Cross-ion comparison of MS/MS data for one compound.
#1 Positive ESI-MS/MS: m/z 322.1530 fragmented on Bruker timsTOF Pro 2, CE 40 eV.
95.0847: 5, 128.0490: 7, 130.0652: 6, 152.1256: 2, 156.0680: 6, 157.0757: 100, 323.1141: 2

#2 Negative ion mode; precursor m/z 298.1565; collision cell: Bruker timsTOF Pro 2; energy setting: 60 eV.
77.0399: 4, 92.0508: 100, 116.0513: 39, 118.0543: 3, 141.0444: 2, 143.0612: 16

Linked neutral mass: 299.1638 from 322.1530 as [M+Na]+; 299.1638 from 298.1565 as [M-H]-
Formula	C17H21N3O2
Fragments	from the [M-H]- precursor, 143.0612 C9H7N2-, 118.0543 C7H6N2-, 92.0508 C6H6N-, 77.0399 C6H5-
Smiles	CC1C(C(=O)O)CCCN1Cc1cnn(-c2ccccc2)c1
